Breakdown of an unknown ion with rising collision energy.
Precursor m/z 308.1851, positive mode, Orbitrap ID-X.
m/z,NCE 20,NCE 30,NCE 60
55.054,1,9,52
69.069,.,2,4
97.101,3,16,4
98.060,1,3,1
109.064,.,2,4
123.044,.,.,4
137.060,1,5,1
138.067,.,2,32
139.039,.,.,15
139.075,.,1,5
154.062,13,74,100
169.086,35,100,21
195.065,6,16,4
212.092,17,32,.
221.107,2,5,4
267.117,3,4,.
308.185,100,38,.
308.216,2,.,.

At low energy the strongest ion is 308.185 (C17H26NO4+), but at high energy 154.062 (C8H10O3+) outgrows it.
- How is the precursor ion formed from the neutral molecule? [M+H]+
- What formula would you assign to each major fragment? 212.092 C10H14NO4+; 195.065 C10H11O4+; 169.086 C9H13O3+; 154.062 C8H10O3+; 138.067 C8H10O2+; 97.101 C7H13+; 55.054 C4H7+
- What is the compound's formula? C17H25NO4
- Translate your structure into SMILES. COc1cc(C(=O)NC2CCC(C)CC2)cc(OC)c1OC
